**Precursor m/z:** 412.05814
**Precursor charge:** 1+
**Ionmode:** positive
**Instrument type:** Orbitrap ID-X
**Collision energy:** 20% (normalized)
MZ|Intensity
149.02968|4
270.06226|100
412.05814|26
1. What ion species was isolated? [M+H]+
2. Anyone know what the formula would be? C20H14FN3O2S2
3. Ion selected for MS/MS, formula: C20H15FN3O2S2+
4. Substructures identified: aniline nitrogen, sulfonamide, benzene ring, pyridine, thiazole, aryl fluoride
5. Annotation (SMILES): O=S(=O)(Nc1ccccc1-c1csc(-c2ccccc2F)n1)c1cccnc1
